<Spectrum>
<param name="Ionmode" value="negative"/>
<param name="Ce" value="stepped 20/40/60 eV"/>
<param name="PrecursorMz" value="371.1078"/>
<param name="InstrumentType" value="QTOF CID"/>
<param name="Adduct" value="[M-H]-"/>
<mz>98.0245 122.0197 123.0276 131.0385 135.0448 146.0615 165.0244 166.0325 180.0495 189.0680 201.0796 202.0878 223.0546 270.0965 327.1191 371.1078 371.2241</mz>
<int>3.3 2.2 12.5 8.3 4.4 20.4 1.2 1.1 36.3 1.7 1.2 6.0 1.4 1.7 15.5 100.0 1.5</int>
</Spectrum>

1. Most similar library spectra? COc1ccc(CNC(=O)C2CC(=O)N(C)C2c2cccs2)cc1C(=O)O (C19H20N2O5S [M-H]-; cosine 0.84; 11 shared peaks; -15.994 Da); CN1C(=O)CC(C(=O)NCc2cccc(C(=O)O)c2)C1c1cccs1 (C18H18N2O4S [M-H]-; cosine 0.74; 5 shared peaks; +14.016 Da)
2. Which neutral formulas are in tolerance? C19H20N2O4S (+1.9 ppm), C11H21F5N2O4S (+2.3 ppm), C8H17F5N6O5 (-8.0 ppm), C12H12F4N10 (-8.5 ppm); 128 CHNOPSFCl formulas within 10 ppm
3. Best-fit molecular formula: C19H20N2O4S
4. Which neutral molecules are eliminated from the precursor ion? CO2 (carbon dioxide) to 327.1191
5. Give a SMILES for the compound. CN1C(=O)CC(C(=O)NCCc2ccc(C(=O)O)cc2)C1c1cccs1
